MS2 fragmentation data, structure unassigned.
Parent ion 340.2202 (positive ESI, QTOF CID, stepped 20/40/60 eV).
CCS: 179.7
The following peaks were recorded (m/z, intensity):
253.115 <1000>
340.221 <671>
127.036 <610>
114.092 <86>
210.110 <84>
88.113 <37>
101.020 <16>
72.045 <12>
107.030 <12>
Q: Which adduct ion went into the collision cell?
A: [M+H]+
Q: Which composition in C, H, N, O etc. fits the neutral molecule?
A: C18H27F2N3O
Q: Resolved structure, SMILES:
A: CCCN(CC)C(=O)NC1CCN(Cc2ccc(F)c(F)c2)CC1
Q: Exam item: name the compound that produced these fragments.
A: 1-{1-[(3,4-difluorophenyl)methyl]piperidin-4-yl}-3-ethyl-3-propylurea
